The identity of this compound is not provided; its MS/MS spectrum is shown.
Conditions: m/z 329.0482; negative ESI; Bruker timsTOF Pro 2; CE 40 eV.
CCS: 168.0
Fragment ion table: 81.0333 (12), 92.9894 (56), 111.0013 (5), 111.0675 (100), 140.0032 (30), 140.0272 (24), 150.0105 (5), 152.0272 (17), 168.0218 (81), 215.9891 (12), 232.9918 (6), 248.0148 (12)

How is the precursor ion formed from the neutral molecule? [M-H]-. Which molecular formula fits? C12H15ClN4O3S. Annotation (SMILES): COc1ccc(Cl)cc1CS(=O)(=O)N(C)Cc1nnc[nH]1.
